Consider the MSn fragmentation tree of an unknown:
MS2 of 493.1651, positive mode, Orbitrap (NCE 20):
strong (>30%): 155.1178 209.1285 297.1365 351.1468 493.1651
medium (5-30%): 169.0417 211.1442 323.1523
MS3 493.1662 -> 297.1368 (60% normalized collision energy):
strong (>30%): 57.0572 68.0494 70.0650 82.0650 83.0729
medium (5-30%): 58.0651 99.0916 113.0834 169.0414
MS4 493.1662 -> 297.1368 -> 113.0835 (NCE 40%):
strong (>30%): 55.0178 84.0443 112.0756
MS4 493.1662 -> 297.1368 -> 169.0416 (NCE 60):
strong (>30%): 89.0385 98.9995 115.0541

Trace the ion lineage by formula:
C25H31Cl2N2O4+ -(C10H9ClO2)-> C15H22ClN2O2+ -(C9H11ClNO)-> C6H11NO+
C25H31Cl2N2O4+ -(C10H9ClO2)-> C15H22ClN2O2+ -(C6H12N2O)-> C9H10ClO+
- How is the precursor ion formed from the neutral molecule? [M+H]+
- Determine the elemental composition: C25H30Cl2N2O4
- Putative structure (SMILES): Cc1cc(Cl)ccc1OC(C)C(=O)N1CCCN(C(=O)C(C)Oc2ccc(Cl)cc2C)CC1
- Name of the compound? 1,4-bis[2-(4-chloro-2-methylphenoxy)propanoyl]-1,4-diazepane
